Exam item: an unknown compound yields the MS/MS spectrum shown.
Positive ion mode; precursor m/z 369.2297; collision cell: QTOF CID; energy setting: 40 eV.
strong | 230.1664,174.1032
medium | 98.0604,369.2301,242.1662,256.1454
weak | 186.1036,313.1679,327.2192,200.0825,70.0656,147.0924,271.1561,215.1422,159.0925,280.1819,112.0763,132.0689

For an [M+H]+ ion, the uncharged species has mass 369.2297 - 1.0073 = 368.2224 Da.
Q: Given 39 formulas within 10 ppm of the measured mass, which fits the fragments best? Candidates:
C19H33N2O3P -1.2 ppm, 100%
C21H28N4O2 +3.3 ppm, 100%
C19H27F3N4 +9.9 ppm, 99%
Candidate C21H28N4O2 preferred (+3.3 ppm, RDBE 10); candidates such as C19H33N2O3P achieve the same coverage only with more heteroatom kinds.
Explaining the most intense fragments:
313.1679 C17H21N4O2+, loss of butene (C4H8)
256.1454 C15H18N3O+, loss of C6H11NO
242.1662 C15H20N3+, loss of C6H9NO2
230.1664 C14H20N3+, loss of C7H9NO2
186.1036 C11H12N3+, loss of C10H17NO2
174.1032 C10H12N3+, loss of C11H17NO2
98.0604 C5H8NO+, loss of C16H21N3O
The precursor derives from 1-acetyl-N-[3-tert-butyl-1-(3-methylphenyl)-1H-pyrazol-5-yl]pyrrolidine-3-carboxamide (C21H28N4O2), SMILES C1CC(C(=O)Nc2cc(C(C)(C)C)nn2-c2cccc(C)c2)CN1C(C)=O.
